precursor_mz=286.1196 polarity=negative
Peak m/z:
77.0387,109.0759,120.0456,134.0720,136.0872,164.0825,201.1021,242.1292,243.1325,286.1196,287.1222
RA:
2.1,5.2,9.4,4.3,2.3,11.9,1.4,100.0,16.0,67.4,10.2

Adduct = [M-H]-
Candidate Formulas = C15H17N3O3 (-0.4 ppm), C12H21ClF3NO (+1.7 ppm), C10H20F3N3OS (-3.6 ppm), C13H22NO4P (-6.2 ppm), C9H22ClN3O5 (+7.2 ppm); 27 CHNOPSFCl formulas within 10 ppm
Formula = C15H17N3O3
Precursor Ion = C15H16N3O3-
Fragments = 242.1292 C14H16N3O-; 164.0825 C8H10N3O-; 134.0720 C7H8N3-; 120.0456 C7H6NO-; 109.0759 C6H9N2-
Smiles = Cn1cc(CCCNC(=O)c2cccc(C(=O)O)c2)cn1
Instrument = Bruker timsTOF Pro 2
Collision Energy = 20 eV
Ccs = 187.7
